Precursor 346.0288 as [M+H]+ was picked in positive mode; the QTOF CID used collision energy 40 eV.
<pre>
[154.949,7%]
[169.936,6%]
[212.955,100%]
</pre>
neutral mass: 345.0212
formula: C13H16BrNO5
rdbe: 6
smiles: COC(=O)C(C)(O)CNC(=O)c1ccc(Br)cc1OC
